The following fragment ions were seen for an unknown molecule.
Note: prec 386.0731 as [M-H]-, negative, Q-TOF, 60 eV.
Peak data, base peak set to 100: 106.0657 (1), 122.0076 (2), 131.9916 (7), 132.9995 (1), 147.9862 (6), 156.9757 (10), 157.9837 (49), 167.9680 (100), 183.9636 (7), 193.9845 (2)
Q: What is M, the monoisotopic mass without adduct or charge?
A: 387.0808
Q: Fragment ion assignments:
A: 183.9636 C7H3ClNOS-; 167.9680 C7H3ClNS-; 157.9837 C6H5ClNS-; 156.9757 C9HOS-; 147.9862 C7H2NOS-; 131.9916 C7H2NS-
Q: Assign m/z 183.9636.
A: C7H3ClNOS-
Q: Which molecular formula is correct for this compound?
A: C19H18ClN3O2S
Q: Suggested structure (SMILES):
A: O=C1Nc2cc(Cl)ccc2SC1CC(=O)N(Cc1cccnc1)C1CC1
